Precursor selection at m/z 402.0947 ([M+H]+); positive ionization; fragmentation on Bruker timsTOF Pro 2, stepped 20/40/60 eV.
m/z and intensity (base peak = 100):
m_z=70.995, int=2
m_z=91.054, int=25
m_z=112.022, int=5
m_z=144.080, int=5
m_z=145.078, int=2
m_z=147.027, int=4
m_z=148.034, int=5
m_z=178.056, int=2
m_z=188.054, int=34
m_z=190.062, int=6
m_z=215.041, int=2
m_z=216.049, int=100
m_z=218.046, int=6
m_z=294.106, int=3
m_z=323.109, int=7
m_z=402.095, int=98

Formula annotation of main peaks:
323.109 C18H17N3OS+; 294.106 C17H16N3S+; 216.049 C12H10NOS+; 188.054 C11H10NS+; 112.022 C5H6NS+; 91.054 C7H7+
Proposed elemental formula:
C19H19N3O3S2
Give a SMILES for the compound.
Cc1nc(Cc2ccccc2)sc1C(=O)Nc1cccc(NS(C)(=O)=O)c1
